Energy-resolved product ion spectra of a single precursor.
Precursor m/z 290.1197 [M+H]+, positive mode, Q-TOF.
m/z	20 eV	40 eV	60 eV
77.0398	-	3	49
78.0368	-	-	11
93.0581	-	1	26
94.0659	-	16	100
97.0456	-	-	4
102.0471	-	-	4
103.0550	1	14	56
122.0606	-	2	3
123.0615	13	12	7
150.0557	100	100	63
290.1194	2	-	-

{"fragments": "123.0615 C8H8F+", "formula": "C16H16FNO3", "smiles": "Cc1cc(C)c(C(=O)OCCc2ccccc2F)c(=O)[nH]1"}
